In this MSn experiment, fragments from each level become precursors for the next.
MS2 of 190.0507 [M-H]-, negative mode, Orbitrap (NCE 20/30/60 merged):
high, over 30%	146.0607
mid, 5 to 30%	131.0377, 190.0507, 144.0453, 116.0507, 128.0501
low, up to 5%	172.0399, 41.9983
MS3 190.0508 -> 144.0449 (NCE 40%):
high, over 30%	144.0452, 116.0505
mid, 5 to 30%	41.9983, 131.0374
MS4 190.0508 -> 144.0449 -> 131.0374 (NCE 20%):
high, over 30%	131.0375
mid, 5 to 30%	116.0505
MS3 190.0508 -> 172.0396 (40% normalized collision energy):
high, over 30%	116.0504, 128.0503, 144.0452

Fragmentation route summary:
C10H8NO3- -(CH2O2)-> C9H6NO- -(CH)-> C8H5NO-
C10H8NO3- -(H2O)-> C10H6NO2-
{"formula": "C10H9NO3", "class": "Organoheterocyclic compounds > Indoles and derivatives", "smiles": "O=C(O)CC1C(=O)Nc2ccccc21", "name": "Oxindole-3-acetic acid"}
